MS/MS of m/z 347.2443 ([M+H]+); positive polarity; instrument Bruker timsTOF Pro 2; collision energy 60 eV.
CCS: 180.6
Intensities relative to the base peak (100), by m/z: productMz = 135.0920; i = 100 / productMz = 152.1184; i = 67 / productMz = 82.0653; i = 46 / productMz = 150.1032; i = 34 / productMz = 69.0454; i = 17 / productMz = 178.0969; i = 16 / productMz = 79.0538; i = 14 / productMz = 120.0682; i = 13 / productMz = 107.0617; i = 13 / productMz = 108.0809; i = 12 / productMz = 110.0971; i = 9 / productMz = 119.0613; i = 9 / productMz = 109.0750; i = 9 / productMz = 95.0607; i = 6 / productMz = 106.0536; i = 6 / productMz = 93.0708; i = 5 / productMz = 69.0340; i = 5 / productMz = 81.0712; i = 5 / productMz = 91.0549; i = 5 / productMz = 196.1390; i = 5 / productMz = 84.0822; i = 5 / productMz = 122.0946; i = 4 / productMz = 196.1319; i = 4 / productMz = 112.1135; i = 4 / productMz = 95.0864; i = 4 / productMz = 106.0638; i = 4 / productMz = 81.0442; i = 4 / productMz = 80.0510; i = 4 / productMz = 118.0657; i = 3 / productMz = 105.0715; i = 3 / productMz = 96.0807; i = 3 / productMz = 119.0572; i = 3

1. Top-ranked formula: C19H30N4O2
2. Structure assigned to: 4-(1H-imidazol-2-yl)-1-[(2R,3R)-2-[(piperidin-4-yl)methyl]oxolane-3-carbonyl]piperidine
3. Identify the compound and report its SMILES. O=C(C1CCOC1CC1CCNCC1)N1CCC(c2ncc[nH]2)CC1
